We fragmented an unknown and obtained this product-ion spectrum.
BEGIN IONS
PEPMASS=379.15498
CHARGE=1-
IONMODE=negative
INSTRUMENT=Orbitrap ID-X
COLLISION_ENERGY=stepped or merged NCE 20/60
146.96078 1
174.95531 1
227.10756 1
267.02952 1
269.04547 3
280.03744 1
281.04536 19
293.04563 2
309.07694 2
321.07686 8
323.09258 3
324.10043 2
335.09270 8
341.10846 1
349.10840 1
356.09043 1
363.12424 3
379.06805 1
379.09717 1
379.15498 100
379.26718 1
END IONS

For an [M-H]- ion, the uncharged species has mass 379.15498 + 1.0073 = 380.1623 Da.
There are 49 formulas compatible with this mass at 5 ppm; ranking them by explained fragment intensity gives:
C13H28ClF3N4OS -0.5 ppm, 94%
C21H26F2O2S +0.3 ppm, 93%
C23H24O5 -0.3 ppm, 93%
C13H22F2N6O5 +0.7 ppm, 92%
Equal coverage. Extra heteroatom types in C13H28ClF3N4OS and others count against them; C23H24O5 stands (-0.3 ppm, RDBE 12).
Assign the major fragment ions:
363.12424 C22H19O5-, loss of CH4
323.09258 C19H15O5-, loss of butene (C4H8)
What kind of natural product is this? Shikimates and Phenylpropanoids > Xanthones
Producing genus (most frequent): Garcinia
The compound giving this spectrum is 8-Desoxygartanin, C23H24O5, SMILES CC(C)=CCc1c(O)c(CC=C(C)C)c2oc3c(O)cccc3c(=O)c2c1O.
